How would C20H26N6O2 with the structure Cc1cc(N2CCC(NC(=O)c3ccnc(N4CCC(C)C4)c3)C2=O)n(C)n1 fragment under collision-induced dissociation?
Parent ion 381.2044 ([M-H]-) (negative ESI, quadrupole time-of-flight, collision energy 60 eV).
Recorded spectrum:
idx, mz, Height, Ion
1, 79.030, 2, C4H3N2-
2, 110.073, 8, C5H8N3-
3, 120.057, 3, C6H6N3-
4, 161.108, 100, C10H13N2-
5, 203.120, 4, C12H15N2O-
6, 230.131, 23, C13H16N3O-
CCS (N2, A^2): 206.5
